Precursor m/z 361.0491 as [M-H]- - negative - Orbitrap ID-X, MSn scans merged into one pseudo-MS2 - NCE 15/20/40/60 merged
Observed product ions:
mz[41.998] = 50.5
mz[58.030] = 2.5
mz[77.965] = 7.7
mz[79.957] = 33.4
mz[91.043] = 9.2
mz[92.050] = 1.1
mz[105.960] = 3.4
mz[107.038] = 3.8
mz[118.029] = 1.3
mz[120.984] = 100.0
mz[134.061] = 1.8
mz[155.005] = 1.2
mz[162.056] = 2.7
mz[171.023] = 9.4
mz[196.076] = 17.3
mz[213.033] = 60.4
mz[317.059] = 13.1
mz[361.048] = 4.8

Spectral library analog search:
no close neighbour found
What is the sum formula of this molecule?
C16H14N2O6S
Functional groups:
carboxylic acid; amide; sulfonamide; benzene ring
Tentative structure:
c1(C(=O)O)ccccc1C(=O)Nc1ccc(S(=O)(=O)NC(C)=O)cc1
Substance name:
Phthalylsulfacetamide
